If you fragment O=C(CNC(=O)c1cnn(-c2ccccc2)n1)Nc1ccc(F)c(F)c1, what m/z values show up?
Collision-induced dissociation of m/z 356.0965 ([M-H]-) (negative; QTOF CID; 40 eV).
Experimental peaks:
92.051	461;
117.046	999;
128.032	530;
144.057	268;
183.038	94;
183.068	55;
200.047	87;
211.032	426
CCS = 194.4
